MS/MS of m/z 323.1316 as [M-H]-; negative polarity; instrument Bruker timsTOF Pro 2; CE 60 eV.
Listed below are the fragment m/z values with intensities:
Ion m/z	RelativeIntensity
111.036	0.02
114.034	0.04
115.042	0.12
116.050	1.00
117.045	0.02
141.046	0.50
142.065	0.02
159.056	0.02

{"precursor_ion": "C18H16FN4O-", "formula": "C18H17FN4O", "rdbe": "12", "smiles": "O=C(NC1CCN(c2ncccc2F)C1)c1ccc2[nH]ccc2c1"}
